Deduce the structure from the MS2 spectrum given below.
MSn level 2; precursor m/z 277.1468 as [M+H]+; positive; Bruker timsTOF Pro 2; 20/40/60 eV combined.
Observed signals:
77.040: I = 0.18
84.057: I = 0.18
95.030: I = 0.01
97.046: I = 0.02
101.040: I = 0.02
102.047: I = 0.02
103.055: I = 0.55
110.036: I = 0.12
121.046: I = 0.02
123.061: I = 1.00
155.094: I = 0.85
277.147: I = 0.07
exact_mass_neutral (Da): 276.1386. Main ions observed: 155.094 C6H11N4O+, 123.061 C8H8F+, 110.036 C4H4N3O+, 84.057 C3H6N3+. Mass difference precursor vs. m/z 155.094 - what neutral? C8H7F. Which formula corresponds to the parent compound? C14H17FN4O. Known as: 1-ethyl-1-[1-(4-fluorophenyl)ethyl]-3-(1H-pyrazol-4-yl)urea. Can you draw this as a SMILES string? CCN(C(=O)Nc1cn[nH]c1)C(C)c1ccc(F)cc1.
